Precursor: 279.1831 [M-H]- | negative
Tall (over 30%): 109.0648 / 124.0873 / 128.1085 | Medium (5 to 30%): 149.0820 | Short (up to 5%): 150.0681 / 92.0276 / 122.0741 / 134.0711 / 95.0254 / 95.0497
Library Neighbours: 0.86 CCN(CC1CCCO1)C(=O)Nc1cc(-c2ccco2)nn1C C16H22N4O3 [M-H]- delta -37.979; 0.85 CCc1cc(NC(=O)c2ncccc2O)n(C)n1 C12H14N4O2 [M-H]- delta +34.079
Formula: C14H24N4O2
Instrument: Bruker timsTOF Pro 2
Collision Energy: 40 eV
Ccs: 173.5
